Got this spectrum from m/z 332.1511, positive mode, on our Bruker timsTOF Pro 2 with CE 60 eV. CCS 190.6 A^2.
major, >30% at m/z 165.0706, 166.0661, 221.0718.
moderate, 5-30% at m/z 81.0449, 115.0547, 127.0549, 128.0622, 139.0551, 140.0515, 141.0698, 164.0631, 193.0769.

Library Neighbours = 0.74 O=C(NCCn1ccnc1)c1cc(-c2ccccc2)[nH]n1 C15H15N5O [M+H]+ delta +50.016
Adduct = [M+H]+
Formula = C19H17N5O
Fragments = 221.0718 C14H9N2O+; 127.0549 C10H7+; 81.0449 C4H5N2+
Smiles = c1cccc2ccc(-c3cc(C(=O)N(C)Cc4c[nH]cn4)n[nH]3)cc12
